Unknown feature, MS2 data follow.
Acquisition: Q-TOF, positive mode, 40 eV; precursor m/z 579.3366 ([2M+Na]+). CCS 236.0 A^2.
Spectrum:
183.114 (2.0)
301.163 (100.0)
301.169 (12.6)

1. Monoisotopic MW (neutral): 278.1743
2. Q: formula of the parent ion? C28H44N8NaO4+
3. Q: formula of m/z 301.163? C14H22N4NaO2+
4. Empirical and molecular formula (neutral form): C14H22N4O2
5. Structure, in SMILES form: CC1(C)CC(C(=O)NCC2CCOC2c2ncn[nH]2)C1
